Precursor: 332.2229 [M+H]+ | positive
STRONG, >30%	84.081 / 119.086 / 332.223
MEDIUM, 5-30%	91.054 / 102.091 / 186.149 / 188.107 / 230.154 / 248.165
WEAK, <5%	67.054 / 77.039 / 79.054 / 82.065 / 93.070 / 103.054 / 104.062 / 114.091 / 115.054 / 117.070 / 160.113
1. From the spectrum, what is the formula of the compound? C20H29NO3
2. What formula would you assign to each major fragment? 248.165 C15H22NO2+; 119.086 C9H11+; 84.081 C5H10N+
3. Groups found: amide; benzene ring; piperidine
4. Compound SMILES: Cc1ccc(C)c(CC(=O)N2CCC(OC3CCOCC3)CC2)c1
5. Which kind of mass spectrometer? Bruker timsTOF Pro 2
6. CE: 20/40/60 eV combined
7. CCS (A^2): 188.5
